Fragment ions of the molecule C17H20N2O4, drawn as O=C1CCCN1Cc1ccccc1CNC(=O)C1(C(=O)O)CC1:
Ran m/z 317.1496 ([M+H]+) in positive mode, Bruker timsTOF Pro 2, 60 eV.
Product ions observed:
[120.0814, 5] = C8H10N+
[118.0656, 6] = C8H8N+
[105.0708, 100] = C8H9+
[103.0549, 14] = C8H7+
[93.0708, 4] = C7H9+
[91.0550, 4] = C7H7+
[79.0553, 12] = C6H7+
[77.0396, 13] = C6H5+
CCS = 173.1
